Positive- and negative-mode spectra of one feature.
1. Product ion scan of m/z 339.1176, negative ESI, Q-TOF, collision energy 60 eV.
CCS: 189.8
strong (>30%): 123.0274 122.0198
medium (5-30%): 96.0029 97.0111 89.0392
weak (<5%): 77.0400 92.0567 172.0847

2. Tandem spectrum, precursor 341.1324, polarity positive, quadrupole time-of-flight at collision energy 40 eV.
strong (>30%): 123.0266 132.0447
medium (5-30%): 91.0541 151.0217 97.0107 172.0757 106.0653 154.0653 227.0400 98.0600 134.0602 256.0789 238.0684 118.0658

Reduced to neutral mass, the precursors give 340.1249 from 339.1176 as [M-H]-; 340.1251 from 341.1324 as [M+H]+.
1. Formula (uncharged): C19H20N2O2S
2. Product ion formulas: from the [M+H]+ precursor, 151.0217 C8H7OS+; 132.0447 C8H6NO+; 123.0266 C7H7S+; 97.0107 C5H5S+; 91.0541 C7H7+
3. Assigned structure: C1CCN(Cc2cccc(NC(=O)c3sccc3C3CC3)c2)C1=O
